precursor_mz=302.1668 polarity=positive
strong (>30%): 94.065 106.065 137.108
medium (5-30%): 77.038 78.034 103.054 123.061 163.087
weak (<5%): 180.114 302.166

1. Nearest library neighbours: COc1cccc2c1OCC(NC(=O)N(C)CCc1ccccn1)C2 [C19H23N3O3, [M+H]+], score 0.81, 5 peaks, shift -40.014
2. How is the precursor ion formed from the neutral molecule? [M+H]+
3. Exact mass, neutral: 301.1590
4. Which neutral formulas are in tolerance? C17H20FN3O (+1.6 ppm), C10H17F2N9 (+6.7 ppm), C12H23N5O2S (+7.6 ppm); 21 CHNOPSFCl formulas within 10 ppm
5. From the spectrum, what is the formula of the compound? C17H20FN3O
6. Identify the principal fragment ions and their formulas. 163.087 C9H11N2O+; 137.108 C8H13N2+; 123.061 C8H8F+; 106.065 C7H8N+; 103.054 C8H7+; 94.065 C6H8N+; 78.034 C5H4N+; 77.038 C6H5+
7. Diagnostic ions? 77.038 = phenyl
8. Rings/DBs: 9
9. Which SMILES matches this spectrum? CC(NC(=O)N(C)CCc1ccccn1)c1ccc(F)cc1
10. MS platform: Bruker timsTOF Pro 2
11. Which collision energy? 20/40/60 eV combined
12. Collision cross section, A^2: 168.2
